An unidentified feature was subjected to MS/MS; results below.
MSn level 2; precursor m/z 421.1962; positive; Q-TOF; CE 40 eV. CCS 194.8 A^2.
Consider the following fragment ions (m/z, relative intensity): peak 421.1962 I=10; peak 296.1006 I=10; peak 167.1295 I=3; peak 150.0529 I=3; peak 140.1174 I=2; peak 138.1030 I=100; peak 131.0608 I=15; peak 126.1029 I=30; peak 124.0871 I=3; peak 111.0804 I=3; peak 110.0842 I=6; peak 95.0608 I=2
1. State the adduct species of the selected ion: [M+H]+
2. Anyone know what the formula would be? C20H23F3N6O
3. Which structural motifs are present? tertiary amine; aniline nitrogen; benzene ring; pyrrolidine; imidazole; trifluoromethyl
4. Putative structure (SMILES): CN(C)c1ncc(CN2CCC(c3nc(-c4ccccc4)no3)(C(F)(F)F)C2)n1C
